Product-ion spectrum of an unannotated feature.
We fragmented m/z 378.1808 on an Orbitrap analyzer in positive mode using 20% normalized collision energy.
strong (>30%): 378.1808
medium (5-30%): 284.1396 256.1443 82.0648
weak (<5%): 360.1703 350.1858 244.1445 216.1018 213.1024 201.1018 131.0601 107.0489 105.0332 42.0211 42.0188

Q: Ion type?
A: [M+H]+
Q: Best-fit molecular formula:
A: C22H23N3O3
Q: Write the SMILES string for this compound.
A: O=C(COc1ccccc1)N1CCC(Cc2nnc(-c3ccccc3)o2)CC1
Q: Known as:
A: 2-PHENOXY-1-{4-[(5-PHENYL-1,3,4-OXADIAZOL-2-YL)METHYL]PIPERIDIN-1-YL}ETHAN-1-ONE
